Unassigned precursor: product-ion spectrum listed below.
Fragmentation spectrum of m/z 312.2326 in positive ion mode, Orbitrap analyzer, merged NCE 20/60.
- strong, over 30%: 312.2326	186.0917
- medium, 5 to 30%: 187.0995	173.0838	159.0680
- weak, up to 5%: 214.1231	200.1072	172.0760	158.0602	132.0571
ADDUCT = [M+H]+
FORMULA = C21H29NO
CLASS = Organoheterocyclic compounds > Quinolines and derivatives > Quinolones and derivatives
NAME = (Z)-1-Methyl-2-(undec-6-enyl)quinolin-4(1H)-one
SMILES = O=c1cc(CCCCCC=CCCCC)n(C)c2ccccc12
REPORTED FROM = Tetradium ruticarpum
